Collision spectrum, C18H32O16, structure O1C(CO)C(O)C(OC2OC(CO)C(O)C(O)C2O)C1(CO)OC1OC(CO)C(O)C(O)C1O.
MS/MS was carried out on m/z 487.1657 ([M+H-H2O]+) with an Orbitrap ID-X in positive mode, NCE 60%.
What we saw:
- MAJOR (> 30 %): 55.018; 69.033; 85.028; 97.028; 127.039
- MODERATE (5–30 %): 57.033; 109.028; 119.085
